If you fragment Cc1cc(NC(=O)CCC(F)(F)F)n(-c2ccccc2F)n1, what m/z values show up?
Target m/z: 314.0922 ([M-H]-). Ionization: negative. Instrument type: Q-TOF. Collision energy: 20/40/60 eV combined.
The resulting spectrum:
picco 117.046: 3, picco 143.062: 37, picco 155.049: 30, picco 168.057: 2, picco 170.073: 100, picco 206.073: 10, picco 254.074: 4, picco 274.081: 4, picco 294.087: 14, picco 314.093: 11
